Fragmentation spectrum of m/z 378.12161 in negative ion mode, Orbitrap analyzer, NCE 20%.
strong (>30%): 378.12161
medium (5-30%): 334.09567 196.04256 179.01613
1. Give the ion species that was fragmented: [M-H]-
2. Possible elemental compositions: C13H22ClF4N3O3 (+0.8 ppm), C17H25ClF2NO2P (+2.5 ppm), C18H22ClN3O4 (-2.6 ppm); 56 CHNOPSFCl formulas within 5 ppm
3. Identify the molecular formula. C18H22ClN3O4
4. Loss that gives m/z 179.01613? C9H15N2O3
